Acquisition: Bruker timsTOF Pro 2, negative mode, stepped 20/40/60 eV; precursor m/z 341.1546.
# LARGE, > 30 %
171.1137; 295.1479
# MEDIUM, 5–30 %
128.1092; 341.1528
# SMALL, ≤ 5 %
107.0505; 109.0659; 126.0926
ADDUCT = [M+HCOO]-
CANDIDATE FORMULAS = C15H24N2O2S (+1.9 ppm), C12H22F2N2O4 (+5.5 ppm), C17H25ClO2 (+7.1 ppm), C15H21FN2O3 (+9.4 ppm); 23 CHNOPSFCl formulas within 10 ppm
FORMULA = C15H24N2O2S
GROUPS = alcohol; urea; thiophene
SMILES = CC(CNC(=O)NC1CCCCC1CO)c1ccsc1
